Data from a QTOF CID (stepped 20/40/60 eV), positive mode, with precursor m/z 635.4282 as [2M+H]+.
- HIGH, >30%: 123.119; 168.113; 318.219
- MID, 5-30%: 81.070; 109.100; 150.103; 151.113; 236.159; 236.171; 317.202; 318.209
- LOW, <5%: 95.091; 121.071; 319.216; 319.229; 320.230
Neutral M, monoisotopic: 317.2103
MolecularFormula: C18H27N3O2
Peak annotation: 318.219 C18H28N3O2+; 168.113 C8H14N3O+; 151.113 C10H15O+
What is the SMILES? CC(C)=CC1C(C(=O)NC2CCOC2c2cnn(C)c2)C1(C)C
